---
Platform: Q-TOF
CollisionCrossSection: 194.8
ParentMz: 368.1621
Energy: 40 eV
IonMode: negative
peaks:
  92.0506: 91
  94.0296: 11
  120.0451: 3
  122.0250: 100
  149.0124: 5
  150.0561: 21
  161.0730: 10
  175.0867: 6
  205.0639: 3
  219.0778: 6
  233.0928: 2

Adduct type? [M-H]-
Write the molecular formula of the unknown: C20H23N3O4
Fragment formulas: 161.0730 C9H9N2O-; 150.0561 C8H8NO2-; 122.0250 C6H4NO2-; 94.0296 C5H4NO-; 92.0506 C6H6N-
Structure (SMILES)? O1CCOc2cc(NC(=O)CN(CC)CC(=O)Nc3ccccc3)ccc21
